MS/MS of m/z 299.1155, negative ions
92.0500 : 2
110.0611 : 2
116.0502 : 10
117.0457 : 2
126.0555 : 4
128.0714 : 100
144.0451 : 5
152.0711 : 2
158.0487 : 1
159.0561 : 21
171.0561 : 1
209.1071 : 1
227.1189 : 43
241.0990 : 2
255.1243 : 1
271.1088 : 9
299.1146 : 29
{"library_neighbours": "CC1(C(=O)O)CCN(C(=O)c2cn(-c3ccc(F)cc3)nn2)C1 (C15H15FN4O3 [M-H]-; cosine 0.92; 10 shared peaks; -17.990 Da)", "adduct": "[M-H]-", "formula": "C15H16N4O3", "smiles": "CC1(C(=O)O)CCN(C(=O)c2cn(-c3ccccc3)nn2)C1", "name": "3-methyl-1-(1-phenyl-1H-1,2,3-triazole-4-carbonyl)pyrrolidine-3-carboxylic acid", "instrument": "Bruker timsTOF Pro 2", "collision_energy": "20/40/60 eV combined"}
